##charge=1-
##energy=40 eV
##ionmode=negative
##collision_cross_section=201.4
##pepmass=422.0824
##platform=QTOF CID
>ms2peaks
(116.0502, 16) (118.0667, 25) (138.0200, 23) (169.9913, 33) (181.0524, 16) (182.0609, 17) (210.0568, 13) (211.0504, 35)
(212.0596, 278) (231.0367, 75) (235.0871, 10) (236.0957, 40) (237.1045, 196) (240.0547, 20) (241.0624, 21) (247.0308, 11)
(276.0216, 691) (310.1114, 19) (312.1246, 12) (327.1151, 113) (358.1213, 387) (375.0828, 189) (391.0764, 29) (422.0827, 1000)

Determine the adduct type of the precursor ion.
[M-H]-
Calc. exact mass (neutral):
423.0889
Precursor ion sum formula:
C21H16N3O5S-
Neutral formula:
C21H17N3O5S
Double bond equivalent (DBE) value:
15
Detected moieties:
amide; aniline nitrogen; nitro; sulfonamide; benzene ring
Best-matching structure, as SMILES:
O=C(c1ccc(NS(=O)(=O)c2cccc([N+](=O)[O-])c2)cc1)N1CCc2ccccc21
